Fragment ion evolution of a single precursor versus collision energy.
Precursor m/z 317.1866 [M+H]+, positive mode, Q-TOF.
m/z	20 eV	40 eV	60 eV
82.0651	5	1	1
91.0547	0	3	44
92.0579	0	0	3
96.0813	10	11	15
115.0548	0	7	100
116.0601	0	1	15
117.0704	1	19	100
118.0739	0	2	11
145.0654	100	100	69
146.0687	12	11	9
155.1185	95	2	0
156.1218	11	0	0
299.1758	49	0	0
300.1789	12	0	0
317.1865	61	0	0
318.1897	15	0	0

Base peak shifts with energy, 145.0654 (C10H9O+) first, then 117.0704 (C9H9+) at the top of the ramp.
1. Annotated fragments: 299.1758 C18H23N2O2+, 155.1185 C8H15N2O+, 145.0654 C10H9O+, 117.0704 C9H9+, 115.0548 C9H7+, 96.0813 C6H10N+, 91.0547 C7H7+
2. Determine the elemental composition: C18H24N2O3
3. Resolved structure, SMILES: C1CCc2ccc(C(=O)N3CCCC(O)(CC(=O)NC)C3)cc21
